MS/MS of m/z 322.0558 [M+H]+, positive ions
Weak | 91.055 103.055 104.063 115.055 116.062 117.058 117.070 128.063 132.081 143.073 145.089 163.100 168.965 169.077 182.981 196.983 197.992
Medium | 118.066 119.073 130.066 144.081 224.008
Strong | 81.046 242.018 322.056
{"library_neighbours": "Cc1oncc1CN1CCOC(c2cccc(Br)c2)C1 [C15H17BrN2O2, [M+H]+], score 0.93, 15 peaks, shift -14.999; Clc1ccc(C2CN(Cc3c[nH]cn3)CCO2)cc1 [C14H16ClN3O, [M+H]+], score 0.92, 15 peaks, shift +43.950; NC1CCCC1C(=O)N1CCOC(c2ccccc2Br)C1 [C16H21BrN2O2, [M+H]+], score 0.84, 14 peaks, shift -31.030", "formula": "C14H16BrN3O", "groups": "tertiary amine; benzene ring; morpholine; imidazole; aryl bromide", "smiles": "Brc1ccccc1C1CN(Cc2c[nH]cn2)CCO1", "instrument": "Bruker timsTOF Pro 2", "collision_energy": "stepped 20/40/60 eV", "ccs": "163.6"}
